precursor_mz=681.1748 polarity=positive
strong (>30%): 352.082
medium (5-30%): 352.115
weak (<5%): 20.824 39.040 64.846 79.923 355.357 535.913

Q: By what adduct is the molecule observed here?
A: [2M+Na]+
Q: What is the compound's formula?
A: C17H16ClN3O2
Q: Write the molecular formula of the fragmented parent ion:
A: C34H32Cl2N6NaO4+
Q: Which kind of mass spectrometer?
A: Bruker timsTOF Pro 2
Q: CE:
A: 60 eV
Q: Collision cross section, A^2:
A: 242.7
